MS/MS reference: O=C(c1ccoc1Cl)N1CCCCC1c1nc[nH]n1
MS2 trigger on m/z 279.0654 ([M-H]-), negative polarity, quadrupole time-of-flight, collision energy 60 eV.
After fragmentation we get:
Big peaks (> 30 %): 107.049 / 118.041 | Mid-size peaks (5–30 %): 91.031 / 177.077
